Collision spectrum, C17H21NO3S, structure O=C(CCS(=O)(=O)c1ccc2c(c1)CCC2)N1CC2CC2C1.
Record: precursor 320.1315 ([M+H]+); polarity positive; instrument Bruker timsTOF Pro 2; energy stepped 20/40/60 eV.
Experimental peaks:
320.132 999
237.059 118
165.038 870
138.092 749
137.043 67
116.063 190
115.055 75
84.082 217
